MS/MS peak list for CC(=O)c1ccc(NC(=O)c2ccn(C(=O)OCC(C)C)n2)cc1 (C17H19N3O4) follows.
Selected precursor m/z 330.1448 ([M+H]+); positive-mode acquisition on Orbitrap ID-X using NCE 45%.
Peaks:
s (30-100%): 57.070 [C4H9+]
m (5-30%): 88.075; 95.023 [C4H3N2O+]; 113.034 [C4H5N2O2+]; 168.138
w (0-5%): 41.038 [C3H5+]; 70.065; 84.080; 94.065 [C6H8N+]; 106.086; 136.075 [C8H10NO+]; 188.081 [C10H10N3O+]
